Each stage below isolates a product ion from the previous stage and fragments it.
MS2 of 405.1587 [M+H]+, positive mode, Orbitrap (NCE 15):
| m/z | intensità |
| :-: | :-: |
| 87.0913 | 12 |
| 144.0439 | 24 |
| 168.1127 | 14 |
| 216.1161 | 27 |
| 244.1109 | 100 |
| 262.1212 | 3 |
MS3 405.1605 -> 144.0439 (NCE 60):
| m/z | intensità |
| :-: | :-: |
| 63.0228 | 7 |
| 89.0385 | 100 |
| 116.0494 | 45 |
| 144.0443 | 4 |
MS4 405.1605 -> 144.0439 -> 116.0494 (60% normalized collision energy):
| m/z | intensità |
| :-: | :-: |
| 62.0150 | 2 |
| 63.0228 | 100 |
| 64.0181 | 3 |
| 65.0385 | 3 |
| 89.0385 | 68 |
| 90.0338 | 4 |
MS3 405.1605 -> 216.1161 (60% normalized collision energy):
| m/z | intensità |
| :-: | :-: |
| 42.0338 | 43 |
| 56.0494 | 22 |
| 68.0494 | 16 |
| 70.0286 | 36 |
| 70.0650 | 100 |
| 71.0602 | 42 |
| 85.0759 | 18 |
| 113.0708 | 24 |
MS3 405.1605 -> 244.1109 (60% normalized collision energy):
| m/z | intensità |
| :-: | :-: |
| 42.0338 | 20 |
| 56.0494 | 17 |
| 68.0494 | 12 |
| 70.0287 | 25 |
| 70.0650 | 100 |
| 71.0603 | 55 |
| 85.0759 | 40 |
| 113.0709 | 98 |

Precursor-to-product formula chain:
C19H25N4O4S+ -(C10H7NO3)-> C9H18N3OS+
C19H25N4O4S+ -(C9H7NO2)-> C10H18N3O2S+
{"formula": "C19H24N4O4S", "smiles": "CSCCC(NC(=O)N1CCN(C(=O)c2c[nH]c3ccccc23)CC1)C(=O)O"}
